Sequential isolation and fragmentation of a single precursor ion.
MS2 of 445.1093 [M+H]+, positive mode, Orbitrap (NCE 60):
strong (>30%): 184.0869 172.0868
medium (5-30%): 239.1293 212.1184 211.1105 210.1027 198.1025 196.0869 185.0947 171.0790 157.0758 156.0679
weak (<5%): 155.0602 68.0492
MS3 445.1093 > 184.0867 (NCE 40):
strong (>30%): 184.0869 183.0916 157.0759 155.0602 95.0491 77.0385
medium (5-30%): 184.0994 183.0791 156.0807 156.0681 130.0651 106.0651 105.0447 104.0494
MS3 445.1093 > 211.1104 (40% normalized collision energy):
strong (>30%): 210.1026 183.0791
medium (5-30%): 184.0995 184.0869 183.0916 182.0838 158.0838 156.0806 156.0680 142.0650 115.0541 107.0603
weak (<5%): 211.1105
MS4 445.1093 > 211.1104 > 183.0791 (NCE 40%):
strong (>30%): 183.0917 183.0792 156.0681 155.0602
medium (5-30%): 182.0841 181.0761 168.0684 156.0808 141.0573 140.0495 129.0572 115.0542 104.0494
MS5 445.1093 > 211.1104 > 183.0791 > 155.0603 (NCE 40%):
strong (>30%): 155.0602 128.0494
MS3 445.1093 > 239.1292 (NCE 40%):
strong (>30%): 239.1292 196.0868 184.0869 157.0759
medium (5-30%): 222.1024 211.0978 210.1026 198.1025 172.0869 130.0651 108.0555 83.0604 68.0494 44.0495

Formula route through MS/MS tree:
C21H22ClN4O3S+ -(C10H12ClNO3S)-> C11H10N3+
C21H22ClN4O3S+ -(C7H7ClO3S)-> C14H15N4+
{"formula": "C21H21ClN4O3S", "smiles": "COc1ccc(Cl)cc1S(=O)(=O)N1CCN(c2ccc(-c3ccccc3)nn2)CC1"}
